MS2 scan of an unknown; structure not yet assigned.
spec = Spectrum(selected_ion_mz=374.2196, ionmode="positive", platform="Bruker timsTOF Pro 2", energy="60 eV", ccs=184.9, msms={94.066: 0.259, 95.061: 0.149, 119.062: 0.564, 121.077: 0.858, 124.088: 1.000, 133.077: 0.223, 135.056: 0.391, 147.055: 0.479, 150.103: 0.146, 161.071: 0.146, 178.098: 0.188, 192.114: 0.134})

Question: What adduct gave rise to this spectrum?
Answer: [M+H]+
Question: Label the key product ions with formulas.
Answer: 147.055 C8H7N2O+, 135.056 C7H7N2O+, 124.088 C6H10N3+, 121.077 C7H9N2+, 119.062 C7H7N2+
Question: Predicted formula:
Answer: C19H27N5O3
Question: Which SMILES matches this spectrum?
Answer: Cc1onc(C)c1CC(C)NC(=O)C1CCC(=O)N(C)C1c1cnn(C)c1
